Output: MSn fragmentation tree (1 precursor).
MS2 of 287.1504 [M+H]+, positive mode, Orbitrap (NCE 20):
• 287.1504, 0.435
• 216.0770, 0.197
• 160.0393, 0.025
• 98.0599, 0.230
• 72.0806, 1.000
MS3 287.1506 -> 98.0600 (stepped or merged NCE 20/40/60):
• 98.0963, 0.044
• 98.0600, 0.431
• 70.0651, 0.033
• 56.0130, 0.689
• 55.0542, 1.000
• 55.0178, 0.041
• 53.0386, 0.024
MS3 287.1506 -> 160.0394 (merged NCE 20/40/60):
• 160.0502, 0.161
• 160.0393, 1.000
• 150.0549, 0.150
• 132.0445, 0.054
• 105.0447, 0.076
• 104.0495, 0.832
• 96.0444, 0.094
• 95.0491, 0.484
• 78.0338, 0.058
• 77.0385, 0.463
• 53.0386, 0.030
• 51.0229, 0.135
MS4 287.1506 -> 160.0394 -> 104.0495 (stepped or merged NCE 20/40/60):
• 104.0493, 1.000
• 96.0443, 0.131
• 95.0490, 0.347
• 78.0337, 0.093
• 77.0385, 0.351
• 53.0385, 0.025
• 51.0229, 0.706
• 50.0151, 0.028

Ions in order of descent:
C15H19N4O2+ -(C10H11N3O)-> C5H8NO+
{"formula": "C15H18N4O2", "smiles": "Cc1noc(-c2ccc(C)c(NC(=O)N3CCCC3)c2)n1"}
